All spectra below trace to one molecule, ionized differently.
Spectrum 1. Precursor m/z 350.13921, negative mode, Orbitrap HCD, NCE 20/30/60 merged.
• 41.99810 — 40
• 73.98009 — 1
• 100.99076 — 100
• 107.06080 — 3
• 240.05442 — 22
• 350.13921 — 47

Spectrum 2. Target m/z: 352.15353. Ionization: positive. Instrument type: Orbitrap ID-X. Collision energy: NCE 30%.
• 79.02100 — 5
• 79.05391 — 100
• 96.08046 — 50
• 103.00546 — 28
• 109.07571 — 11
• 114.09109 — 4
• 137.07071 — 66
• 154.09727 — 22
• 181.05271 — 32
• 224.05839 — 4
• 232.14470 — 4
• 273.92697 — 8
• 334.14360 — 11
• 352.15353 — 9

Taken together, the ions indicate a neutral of 351.1465 from 350.13921 as [M-H]-; 351.1463 from 352.15353 as [M+H]+.
Neutral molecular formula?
C16H22ClN5O2
Peak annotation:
from the [M+H]+ precursor, 181.05271 C9H10ClN2+; 137.07071 C7H9N2O+; 103.00546 C3H4ClN2+; 96.08046 C6H10N+; 79.05391 C6H7+
Structure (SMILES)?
Cc1cc(CC(=O)NC2CC(Cn3cc(Cl)cn3)CC2O)n(C)n1
